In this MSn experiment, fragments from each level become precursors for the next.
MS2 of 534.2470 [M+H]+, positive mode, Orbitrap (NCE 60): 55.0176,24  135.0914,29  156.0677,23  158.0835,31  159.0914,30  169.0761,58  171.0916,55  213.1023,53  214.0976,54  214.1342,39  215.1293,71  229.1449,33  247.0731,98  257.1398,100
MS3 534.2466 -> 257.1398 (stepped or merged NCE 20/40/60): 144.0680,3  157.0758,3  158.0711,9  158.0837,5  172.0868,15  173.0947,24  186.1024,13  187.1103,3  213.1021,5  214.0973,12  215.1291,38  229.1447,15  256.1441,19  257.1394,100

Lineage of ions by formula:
C30H31F3N5O+ -(C16H14F3N)-> C14H17N4O+
Q: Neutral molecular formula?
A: C30H30F3N5O
Q: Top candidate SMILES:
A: CNC(=O)CCc1cc(-c2ccc(-c3ccc(C(F)(F)F)cc3)cc2)nn1-c1ccc(N2CCNCC2)cc1
Q: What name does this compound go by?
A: ILK-IN-2
